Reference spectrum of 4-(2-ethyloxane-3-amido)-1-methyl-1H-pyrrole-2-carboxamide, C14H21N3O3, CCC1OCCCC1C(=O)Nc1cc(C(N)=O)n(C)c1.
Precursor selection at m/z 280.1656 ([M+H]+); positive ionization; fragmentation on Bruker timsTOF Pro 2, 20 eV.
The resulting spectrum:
[97.0767 47] <C5H9N2+>, [113.0965 33] <C7H13O+>, [123.0560 35] <C6H7N2O+>, [140.0825 100] <C6H10N3O+>,
[237.1602 30] <C13H21N2O2+>, [262.1552 27] <C14H20N3O2+>, [263.1399 23] <C14H19N2O3+>, [280.1662 39] <C14H22N3O3+>
